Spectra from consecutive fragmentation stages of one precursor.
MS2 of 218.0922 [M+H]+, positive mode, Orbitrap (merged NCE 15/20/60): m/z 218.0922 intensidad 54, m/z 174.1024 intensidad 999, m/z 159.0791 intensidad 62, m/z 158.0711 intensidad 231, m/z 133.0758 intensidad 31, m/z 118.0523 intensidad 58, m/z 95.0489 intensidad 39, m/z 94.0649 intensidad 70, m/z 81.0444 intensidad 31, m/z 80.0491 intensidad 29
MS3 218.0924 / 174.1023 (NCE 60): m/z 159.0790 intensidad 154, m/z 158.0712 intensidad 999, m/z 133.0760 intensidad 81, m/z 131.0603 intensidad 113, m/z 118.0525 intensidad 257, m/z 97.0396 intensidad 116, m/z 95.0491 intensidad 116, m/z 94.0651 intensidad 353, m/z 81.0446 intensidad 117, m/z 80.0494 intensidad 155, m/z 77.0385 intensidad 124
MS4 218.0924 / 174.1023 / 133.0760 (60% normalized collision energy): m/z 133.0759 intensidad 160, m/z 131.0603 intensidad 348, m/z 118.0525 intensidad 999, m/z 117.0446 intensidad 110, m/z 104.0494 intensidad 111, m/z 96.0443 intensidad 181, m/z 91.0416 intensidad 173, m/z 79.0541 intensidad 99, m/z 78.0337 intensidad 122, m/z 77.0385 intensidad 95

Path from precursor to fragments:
C11H12N3O2+, minus CO2 gives C10H12N3+, minus C2H3N gives C8H9N2+
Which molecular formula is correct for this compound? C11H11N3O2. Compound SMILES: Cc1cc(C(=O)O)c(C)n1-c1ncccn1.
